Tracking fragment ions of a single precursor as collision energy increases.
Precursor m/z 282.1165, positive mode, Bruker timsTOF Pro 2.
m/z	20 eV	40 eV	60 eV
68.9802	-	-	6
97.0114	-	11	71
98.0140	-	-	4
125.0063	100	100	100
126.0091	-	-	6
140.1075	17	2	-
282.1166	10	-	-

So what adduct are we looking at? [M+H]+. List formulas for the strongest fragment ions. 140.1075 C8H14NO+, 125.0063 C6H5OS+, 97.0114 C5H5S+. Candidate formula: C14H19NO3S. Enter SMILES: Cc1cscc1C(=O)N1CCCCC1CCC(=O)O. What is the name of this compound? 3-[1-(4-methylthiophene-3-carbonyl)piperidin-2-yl]propanoic acid.
